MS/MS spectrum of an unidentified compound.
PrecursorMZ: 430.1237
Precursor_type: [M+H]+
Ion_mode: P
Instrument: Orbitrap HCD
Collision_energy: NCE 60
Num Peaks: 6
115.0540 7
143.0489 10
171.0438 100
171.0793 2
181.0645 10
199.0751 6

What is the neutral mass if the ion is [M+H]+? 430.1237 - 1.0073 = 429.1164 Da.
Filtering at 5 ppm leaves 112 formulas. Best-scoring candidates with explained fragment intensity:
C15H20ClN7O6 +0.2 ppm, 100%
C21H17F6NO2 +0.2 ppm, 100%
C21H20FN3O4S +1.3 ppm, 100%
Equal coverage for C21H20FN3O4S and C15H20ClN7O6 in the MS/MS; the formula we report is C21H20FN3O4S (+1.3 ppm, RDBE 13).
Product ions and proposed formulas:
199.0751 C13H11O2+, loss of C8H10FN3O2S
181.0645 C13H9O+, loss of C8H12FN3O3S
171.0438 C11H7O2+, loss of C10H14FN3O2S
143.0489 C10H7O+, loss of C11H14FN3O3S
115.0540 C9H7+, loss of C12H14FN3O4S
With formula C21H20FN3O4S, the structure that explains the spectrum is CCOc1ccc2ccccc2c1C(=O)Nc1cc2c(cc1F)N(C)S(=O)(=O)N2C.
